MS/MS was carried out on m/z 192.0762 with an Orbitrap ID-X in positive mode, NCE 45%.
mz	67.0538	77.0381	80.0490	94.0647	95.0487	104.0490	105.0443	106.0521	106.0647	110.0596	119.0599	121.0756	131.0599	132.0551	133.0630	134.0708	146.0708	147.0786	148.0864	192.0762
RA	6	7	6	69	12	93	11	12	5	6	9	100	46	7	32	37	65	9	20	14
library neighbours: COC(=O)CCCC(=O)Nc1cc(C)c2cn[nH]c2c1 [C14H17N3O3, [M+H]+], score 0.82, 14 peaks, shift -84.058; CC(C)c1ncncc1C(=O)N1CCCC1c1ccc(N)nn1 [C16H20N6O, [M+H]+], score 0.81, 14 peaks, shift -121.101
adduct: [M+H]+
neutral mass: 191.0695
candidate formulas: C9H9N3O2 (-2.9 ppm)
formula: C9H9N3O2
fragments: 148.0864 C8H10N3+, 147.0786 C8H9N3+, 146.0708 C8H8N3+, 134.0708 C7H8N3+, 133.0630 C7H7N3+, 132.0551 C7H6N3+, 131.0599 C8H7N2+
smiles: Cc1cnc2nn(CC(=O)O)cc2c1
